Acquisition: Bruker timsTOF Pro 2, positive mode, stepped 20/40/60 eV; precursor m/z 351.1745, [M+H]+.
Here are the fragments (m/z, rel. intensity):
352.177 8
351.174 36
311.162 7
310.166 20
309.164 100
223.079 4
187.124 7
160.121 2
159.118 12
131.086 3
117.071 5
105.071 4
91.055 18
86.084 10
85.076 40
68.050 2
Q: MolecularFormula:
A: C18H26N2O3S
Q: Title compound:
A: 1-[4-(4-cyclohexylbenzenesulfonyl)piperazin-1-yl]ethan-1-one
Q: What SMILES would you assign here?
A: C1CCCCC1c1ccc(S(=O)(=O)N2CCN(C(C)=O)CC2)cc1
